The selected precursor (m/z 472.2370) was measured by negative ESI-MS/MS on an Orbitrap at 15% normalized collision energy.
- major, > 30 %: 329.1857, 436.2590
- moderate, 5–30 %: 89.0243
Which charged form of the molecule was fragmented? [M+Cl]-
Neutral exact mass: 437.2678
Elemental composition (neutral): C26H35N3O3
Write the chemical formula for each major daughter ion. 436.2590 C26H34N3O3-, 329.1857 C19H25N2O3-
Rings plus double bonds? 11
Best-matching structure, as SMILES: Cc1ccc(NC(=O)Nc2cc(C3CC3C(=O)O)ccc2N(CC(C)C)CC(C)C)cc1
Give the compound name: IDO-IN-4
